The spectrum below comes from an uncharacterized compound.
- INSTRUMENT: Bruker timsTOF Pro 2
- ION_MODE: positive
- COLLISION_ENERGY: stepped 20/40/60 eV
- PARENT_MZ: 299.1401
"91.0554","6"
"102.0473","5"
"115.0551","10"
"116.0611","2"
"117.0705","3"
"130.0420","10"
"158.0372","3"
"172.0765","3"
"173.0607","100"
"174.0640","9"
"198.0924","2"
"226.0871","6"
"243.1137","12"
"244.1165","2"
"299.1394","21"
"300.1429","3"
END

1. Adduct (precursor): [M+H]+
2. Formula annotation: C17H18N2O3
3. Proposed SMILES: CCc1ccc2occ(C(=O)NCc3cnc(CC)o3)c2c1
